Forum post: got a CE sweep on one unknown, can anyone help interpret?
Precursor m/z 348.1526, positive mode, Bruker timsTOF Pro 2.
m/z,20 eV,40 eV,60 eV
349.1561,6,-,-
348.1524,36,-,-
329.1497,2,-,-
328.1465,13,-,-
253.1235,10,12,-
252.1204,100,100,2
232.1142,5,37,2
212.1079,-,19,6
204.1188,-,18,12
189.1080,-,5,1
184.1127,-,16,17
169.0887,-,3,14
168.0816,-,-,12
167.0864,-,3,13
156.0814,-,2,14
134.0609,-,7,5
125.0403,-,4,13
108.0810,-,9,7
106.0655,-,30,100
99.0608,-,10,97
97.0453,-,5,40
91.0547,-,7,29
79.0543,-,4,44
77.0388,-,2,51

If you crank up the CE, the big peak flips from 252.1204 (C14H16F2NO+) to 106.0655 (C7H8N+).
Adduct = [M+H]+
Fragments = 328.1465 C18H19FN3O2+, 252.1204 C14H16F2NO+, 204.1188 C13H15FN+, 169.0887 C12H11N+, 106.0655 C7H8N+, 99.0608 C6H8F+, 97.0453 C6H6F+, 91.0547 C7H7+
Formula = C18H19F2N3O2
Smiles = O=C(Nc1cccc(Cn2cccnc2=O)c1)C1CCCC(F)(F)C1
